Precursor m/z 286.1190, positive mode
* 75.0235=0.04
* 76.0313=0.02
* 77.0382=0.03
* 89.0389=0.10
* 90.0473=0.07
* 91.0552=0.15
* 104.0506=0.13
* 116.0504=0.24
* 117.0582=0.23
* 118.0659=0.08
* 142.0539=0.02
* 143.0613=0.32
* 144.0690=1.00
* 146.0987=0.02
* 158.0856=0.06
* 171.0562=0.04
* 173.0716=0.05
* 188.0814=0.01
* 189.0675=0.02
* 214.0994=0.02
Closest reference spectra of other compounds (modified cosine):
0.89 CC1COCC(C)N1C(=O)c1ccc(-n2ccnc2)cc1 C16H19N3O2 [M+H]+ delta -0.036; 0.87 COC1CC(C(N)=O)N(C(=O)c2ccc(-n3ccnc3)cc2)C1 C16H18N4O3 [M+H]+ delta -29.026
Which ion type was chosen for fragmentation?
[M+H]+
Which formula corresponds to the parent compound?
C15H15N3O3
RDB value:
10
Compound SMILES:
O=C(O)C1CCCN1C(=O)c1ccc(-n2ccnc2)cc1
Instrument:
Bruker timsTOF Pro 2
Energy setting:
60 eV
CCS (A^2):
175.5
